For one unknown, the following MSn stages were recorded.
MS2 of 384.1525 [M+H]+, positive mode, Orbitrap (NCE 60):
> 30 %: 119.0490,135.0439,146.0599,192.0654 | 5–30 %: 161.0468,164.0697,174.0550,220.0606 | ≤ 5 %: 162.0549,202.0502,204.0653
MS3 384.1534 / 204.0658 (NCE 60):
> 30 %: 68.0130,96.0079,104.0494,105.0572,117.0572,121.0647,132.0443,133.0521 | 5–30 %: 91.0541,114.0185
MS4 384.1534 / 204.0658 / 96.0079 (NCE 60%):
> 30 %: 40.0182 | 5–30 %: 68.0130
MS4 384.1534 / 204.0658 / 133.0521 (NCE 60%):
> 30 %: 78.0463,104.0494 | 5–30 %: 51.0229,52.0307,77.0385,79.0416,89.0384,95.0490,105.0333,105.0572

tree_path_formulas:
C18H21F3N3O3+, minus C7H11F3N2 gives C11H10NO3+, minus C7H8O gives C4H2NO2+
C18H21F3N3O3+, minus C7H11F3N2 gives C11H10NO3+, minus C3H3O2 gives C8H7NO+
1. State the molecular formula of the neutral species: C18H20F3N3O3
2. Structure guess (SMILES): COc1ccc(-c2ocnc2C(=O)NCC2CCN(CC(F)(F)F)C2)cc1
